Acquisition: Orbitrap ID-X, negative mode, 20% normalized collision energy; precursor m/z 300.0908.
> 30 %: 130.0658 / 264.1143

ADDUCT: [M+Cl]-
NEUTRAL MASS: 265.1215
CANDIDATE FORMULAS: C8H16F5N3O (+0.2 ppm), C16H15N3O (-0.4 ppm), C8H17ClFN7 (-1.5 ppm), C8H19N5O3S (+2.0 ppm); 6 CHNOPSFCl formulas within 5 ppm
FORMULA: C16H15N3O
FRAGMENTS: 264.1143 C16H14N3O-, 130.0658 C9H8N-
NEUTRAL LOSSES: ClH (hydrogen chloride) to 264.1143
GROUPS: amide, nitrile, benzene ring, pyridine
SMILES: Cc1ccncc1NC(=O)C(C)c1cccc(C#N)c1
